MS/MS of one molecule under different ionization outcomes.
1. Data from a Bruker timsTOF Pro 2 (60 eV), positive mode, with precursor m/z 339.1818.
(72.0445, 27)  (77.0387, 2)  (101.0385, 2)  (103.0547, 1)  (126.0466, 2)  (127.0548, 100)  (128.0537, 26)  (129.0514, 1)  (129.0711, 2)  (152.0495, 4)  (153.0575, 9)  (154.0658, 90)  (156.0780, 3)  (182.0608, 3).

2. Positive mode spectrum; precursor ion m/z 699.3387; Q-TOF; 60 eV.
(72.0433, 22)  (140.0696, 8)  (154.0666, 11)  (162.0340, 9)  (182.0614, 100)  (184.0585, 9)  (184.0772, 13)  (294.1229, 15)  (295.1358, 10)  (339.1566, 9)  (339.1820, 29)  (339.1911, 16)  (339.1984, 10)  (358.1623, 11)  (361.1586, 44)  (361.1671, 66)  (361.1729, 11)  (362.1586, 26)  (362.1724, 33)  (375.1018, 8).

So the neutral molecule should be 338.1745 from 339.1818 as [M+H]+; 338.1747 from 699.3387 as [2M+Na]+.
FORMULA	C19H22N4O2
FRAGMENTS	from the [2M+Na]+ precursor, 294.1229 C17H16N3O2+; 184.0772 C12H10NO+; 182.0614 C12H8NO+; 154.0666 C11H8N+; 72.0433 C3H6NO+
SMILES	CN(C)C(=O)N1CCN(C(=O)c2cncc(-c3ccccc3)c2)CC1
